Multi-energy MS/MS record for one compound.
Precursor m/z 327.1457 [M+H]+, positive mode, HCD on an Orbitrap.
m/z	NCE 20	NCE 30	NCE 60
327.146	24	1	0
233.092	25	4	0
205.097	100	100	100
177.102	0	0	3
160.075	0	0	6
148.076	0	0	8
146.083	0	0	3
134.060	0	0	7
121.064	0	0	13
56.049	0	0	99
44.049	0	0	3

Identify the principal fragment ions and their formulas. 233.092 C12H13N2O3+; 205.097 C11H13N2O2+; 121.064 C8H9O+; 56.049 C3H6N+
Provide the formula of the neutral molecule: C17H18N4O3
Please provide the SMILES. COc1ccccc1N1CCN(CC(=O)Nc2cccnc2)C1=O
